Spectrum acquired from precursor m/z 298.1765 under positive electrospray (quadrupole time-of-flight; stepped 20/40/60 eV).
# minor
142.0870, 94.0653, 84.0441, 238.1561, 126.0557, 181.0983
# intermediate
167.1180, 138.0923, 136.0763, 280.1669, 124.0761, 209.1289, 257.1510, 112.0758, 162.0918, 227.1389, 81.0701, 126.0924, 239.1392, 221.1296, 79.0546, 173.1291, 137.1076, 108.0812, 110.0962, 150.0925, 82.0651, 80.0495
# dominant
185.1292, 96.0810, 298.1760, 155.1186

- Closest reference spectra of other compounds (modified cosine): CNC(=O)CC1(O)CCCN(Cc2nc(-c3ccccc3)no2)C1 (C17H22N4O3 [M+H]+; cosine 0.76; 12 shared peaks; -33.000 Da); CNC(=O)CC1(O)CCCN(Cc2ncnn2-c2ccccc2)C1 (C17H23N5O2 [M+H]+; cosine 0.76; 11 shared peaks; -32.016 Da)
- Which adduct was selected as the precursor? [M+H]+
- Which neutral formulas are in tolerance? C14H23N3O4 (+1.2 ppm), C12H25F2N3OS (+2.0 ppm), C11H24FN3O5 (-2.6 ppm); 18 CHNOPSFCl formulas within 10 ppm
- Top-ranked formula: C14H23N3O4
- Determine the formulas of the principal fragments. 185.1292 C9H17N2O2+; 155.1186 C8H15N2O+; 96.0810 C6H10N+
- Exam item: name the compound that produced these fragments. 2-[1-(1-acetylazetidine-3-carbonyl)-3-hydroxypiperidin-3-yl]-N-methylacetamide
- Structural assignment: OC1(CC(=O)NC)CCCN(C(=O)C2CN(C(C)=O)C2)C1
